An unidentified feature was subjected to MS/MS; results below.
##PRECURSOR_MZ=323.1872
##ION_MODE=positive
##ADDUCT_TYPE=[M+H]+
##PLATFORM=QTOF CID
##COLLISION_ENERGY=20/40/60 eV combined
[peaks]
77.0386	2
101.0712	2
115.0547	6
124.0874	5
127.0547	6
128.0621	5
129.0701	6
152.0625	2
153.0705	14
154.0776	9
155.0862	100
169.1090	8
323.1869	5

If [M+H]+ is correct, the neutral compound is 323.1872 - 1.0073 = 322.1799 Da.
How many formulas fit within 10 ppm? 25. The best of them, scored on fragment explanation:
C19H22N4O +1.7 ppm, 100%
C9H20F2N10O +3.0 ppm, 95%
C12H19FN10 +6.5 ppm, 94%
Highest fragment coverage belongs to C19H22N4O, which deviates by +1.7 ppm and has RDBE 11.
Fragment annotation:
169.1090 C7H13N4O+, loss of C12H10
155.0862 C12H11+, loss of C7H12N4O
154.0776 C12H10+, loss of C7H13N4O
153.0705 C12H9+, loss of C7H14N4O
127.0547 C10H7+, loss of C9H16N4O
Here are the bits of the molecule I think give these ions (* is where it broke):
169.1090 *NC(=O)CNCCn1cccn1
155.0862 *C(C)c1cccc2ccccc12
154.0776 *C(C)c1cccc2ccccc12
153.0705 *C(C)c1cccc2ccccc12
With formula C19H22N4O, the structure that explains the spectrum is CC(NC(=O)CNCCn1cccn1)c1cccc2ccccc12.
